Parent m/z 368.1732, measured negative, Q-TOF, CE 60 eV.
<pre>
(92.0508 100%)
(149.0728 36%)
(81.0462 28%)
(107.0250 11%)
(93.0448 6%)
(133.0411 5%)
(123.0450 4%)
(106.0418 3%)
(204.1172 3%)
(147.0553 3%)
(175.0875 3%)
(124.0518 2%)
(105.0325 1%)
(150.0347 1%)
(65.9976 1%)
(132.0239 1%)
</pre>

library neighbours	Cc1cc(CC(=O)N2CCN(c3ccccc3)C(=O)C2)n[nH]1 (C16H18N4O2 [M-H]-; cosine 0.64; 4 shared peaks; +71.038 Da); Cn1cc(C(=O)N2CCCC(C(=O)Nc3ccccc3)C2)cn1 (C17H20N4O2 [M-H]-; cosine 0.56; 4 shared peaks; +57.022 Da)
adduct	[M-H]-
neutral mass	369.1801
formula	C19H23N5O3
precursor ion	C19H22N5O3-
fragments	149.0728 C8H9N2O-; 107.0250 C5H3N2O-; 93.0448 C5H5N2-; 92.0508 C6H6N-; 81.0462 C4H5N2-
smiles	NC(=O)c1cc(NC(=O)C2CCCN(CC(=O)Nc3ccccc3)C2)c[nH]1
